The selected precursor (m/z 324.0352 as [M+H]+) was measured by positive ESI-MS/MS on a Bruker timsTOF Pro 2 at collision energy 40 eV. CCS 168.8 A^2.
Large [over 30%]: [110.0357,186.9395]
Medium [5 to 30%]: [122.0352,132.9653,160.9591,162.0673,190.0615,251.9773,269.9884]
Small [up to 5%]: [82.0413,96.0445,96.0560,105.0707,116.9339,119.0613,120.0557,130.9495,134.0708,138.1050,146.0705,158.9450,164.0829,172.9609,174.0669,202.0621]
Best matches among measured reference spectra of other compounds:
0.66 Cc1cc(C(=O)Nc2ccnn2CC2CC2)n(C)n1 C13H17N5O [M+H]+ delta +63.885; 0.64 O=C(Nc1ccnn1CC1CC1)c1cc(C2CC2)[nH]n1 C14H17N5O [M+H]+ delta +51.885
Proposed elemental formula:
C13H14BrN3O2
Mass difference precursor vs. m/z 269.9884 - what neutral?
C4H6
What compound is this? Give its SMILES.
Cc1oc(Br)cc1C(=O)Nc1ccnn1C1CCC1
